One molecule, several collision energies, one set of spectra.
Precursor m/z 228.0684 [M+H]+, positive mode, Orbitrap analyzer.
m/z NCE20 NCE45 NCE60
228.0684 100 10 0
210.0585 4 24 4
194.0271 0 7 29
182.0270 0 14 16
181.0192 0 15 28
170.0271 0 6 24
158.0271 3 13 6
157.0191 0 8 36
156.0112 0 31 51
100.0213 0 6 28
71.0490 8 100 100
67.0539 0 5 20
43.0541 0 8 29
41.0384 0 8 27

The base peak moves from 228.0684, C10H14NO3S+, at the lowest energy to 71.0490, C4H7O+, at the highest.
Question: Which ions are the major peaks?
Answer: 210.0585 C10H12NO2S+, 194.0271 C9H8NO2S+, 182.0270 C8H8NO2S+, 181.0192 C8H7NO2S+, 170.0271 C7H8NO2S+, 158.0271 C6H8NO2S+, 157.0191 C6H7NO2S+, 156.0112 C6H6NO2S+
Question: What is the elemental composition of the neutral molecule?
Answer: C10H13NO3S
Question: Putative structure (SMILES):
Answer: Cc1nc(C2CCCOC2)sc1C(=O)O
